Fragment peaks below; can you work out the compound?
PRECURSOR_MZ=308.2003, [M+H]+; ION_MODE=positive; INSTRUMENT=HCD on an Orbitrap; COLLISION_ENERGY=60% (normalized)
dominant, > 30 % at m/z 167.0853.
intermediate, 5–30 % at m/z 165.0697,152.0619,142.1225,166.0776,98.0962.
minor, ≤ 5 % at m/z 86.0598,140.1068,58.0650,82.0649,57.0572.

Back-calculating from [M+H]+, 308.2003 - 1.0073 yields a neutral mass of 307.1930 Da.
The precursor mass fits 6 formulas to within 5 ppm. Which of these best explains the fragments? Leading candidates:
C13H29N3O3S +0.2 ppm, 16%
C11H23F2N7O -0.6 ppm, 71%
C21H25NO -1.9 ppm, 100%
C14H22FN7 +3.1 ppm, 22%
Top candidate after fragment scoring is C21H25NO at -1.9 ppm with RDBE 10.
Annotated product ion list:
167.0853 C13H11+, loss of C8H15NO
166.0776 C13H10+, loss of C8H16NO
165.0697 C13H9+, loss of C8H17NO
142.1225 C8H16NO+, loss of C13H10
98.0962 C6H12N+, loss of C15H14O
Observed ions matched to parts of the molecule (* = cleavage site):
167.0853 *C(c1ccccc1)c1ccccc1
166.0776 *C(c1ccccc1)c1ccccc1
165.0697 *C(c1ccccc1)c1ccccc1
142.1225 *OC1CC2CCC(C1)N2C
Here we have benztropine, C21H25NO, whose SMILES is CN1C2CCC1CC(OC(c1ccccc1)c1ccccc1)C2.
